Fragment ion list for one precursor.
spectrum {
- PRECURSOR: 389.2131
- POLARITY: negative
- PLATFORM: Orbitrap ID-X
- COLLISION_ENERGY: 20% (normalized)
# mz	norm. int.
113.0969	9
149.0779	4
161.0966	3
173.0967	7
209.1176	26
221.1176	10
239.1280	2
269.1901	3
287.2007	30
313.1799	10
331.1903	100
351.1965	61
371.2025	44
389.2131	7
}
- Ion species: [M-H]-
- Uncharged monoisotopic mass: 390.2218
- The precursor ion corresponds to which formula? C20H31F2O5-
- Fragment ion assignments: 371.2025 C20H29F2O4-; 351.1965 C20H28FO4-; 331.1903 C20H27O4-
- Identify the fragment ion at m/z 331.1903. C20H27O4-
- Neutral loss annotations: H2O (water) to 371.2025
- Best-fit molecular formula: C20H32F2O5
- How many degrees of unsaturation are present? 4
- Is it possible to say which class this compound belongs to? Fatty Acyls / Eicosanoids
- Present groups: carboxylic acid, ketone, alcohol
- Structure, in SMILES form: CCCCC(F)(F)C(=O)CCC1C(O)CC(=O)C1CCCCCCC(=O)O
- Known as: Prostan-1-oic acid, 16,16-difluoro-11-hydroxy-9,15-dioxo-, (11alpha)-
